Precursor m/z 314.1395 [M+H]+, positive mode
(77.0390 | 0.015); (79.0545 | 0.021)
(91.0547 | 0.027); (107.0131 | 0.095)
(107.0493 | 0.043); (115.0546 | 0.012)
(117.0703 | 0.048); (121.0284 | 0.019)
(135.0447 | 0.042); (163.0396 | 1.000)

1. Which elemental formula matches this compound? C18H19NO4
2. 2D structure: O=C(NCC(O)Cc1ccccc1)c1cccc2c1OCCO2
3. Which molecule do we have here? N-(2-hydroxy-3-phenylpropyl)-2,3-dihydro-1,4-benzodioxine-5-carboxamide
4. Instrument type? Bruker timsTOF Pro 2
5. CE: 40 eV
6. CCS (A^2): 174.1
